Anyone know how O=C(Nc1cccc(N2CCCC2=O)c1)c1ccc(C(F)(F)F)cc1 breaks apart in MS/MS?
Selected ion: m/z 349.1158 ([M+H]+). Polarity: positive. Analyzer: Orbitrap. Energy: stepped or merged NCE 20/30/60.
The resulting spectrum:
115.0537 (5, C9H7+), 117.0567 (4, C8H7N+), 132.0440 (7, C8H6NO+), 145.0256 (8, C7H4F3+), 155.0299 (5, C8H5F2O+), 160.0753 (17, C10H10NO+), 173.0206 (42, C8H4F3O+), 224.0946 (10, C14H12N2O+), 225.1022 (7, C14H13N2O+), 253.0976 (4, C15H13N2O2+), 261.1022 (5, C17H13N2O+), 309.1035 (50, C18H14FN2O2+), 311.0996 (4), 329.1096 (100, C18H15F2N2O2+), 331.1054 (14, C18H14F3N2O+), 349.1156 (60, C18H16F3N2O2+)
